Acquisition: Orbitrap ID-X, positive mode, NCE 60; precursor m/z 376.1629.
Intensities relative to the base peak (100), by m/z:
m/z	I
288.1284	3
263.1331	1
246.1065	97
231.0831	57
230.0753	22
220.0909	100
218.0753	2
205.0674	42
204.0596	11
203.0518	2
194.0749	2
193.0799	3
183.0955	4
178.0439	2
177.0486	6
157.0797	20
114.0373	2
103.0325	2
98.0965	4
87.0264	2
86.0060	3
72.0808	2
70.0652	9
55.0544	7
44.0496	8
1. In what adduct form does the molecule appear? [M+H]+
2. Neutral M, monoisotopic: 375.1551
3. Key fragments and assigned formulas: 246.1065 C13H16N3S+; 231.0831 C12H13N3S+; 230.0753 C12H12N3S+; 220.0909 C11H14N3S+; 205.0674 C10H11N3S+; 204.0596 C10H10N3S+; 157.0797 C7H13N2S+; 70.0652 C4H8N+
4. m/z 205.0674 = C10H11N3S+
5. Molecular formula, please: C18H25N5S2
6. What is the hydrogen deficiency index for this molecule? 9
7. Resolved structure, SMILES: CC(C)c1cc2c(N3CCN(C4=NCC(C)(C)S4)CC3)ncnc2s1
8. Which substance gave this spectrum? MI-3
